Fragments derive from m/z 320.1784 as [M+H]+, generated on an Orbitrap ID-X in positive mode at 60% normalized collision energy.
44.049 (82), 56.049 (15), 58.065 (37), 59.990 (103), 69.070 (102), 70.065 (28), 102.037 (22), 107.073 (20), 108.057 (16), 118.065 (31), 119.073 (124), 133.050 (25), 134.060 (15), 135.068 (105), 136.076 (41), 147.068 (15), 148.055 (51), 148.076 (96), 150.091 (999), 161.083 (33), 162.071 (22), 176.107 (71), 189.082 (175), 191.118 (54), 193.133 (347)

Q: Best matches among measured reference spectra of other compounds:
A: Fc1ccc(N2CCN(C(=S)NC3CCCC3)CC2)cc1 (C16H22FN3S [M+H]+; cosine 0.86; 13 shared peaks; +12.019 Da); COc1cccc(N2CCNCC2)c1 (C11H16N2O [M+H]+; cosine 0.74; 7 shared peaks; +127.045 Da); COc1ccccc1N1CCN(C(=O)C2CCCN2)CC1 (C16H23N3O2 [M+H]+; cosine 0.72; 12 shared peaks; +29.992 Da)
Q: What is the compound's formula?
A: C17H25N3OS
Q: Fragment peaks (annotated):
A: 193.133 C11H17N2O+; 150.091 C9H12NO+; 119.073 C8H9N+
Q: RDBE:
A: 7
Q: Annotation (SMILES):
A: COc1cccc(N2CCN(C(=S)NC3CCCC3)CC2)c1
